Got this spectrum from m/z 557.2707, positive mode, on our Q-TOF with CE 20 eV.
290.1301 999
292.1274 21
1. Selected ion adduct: [2M+Na]+
2. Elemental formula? C13H21N3OS
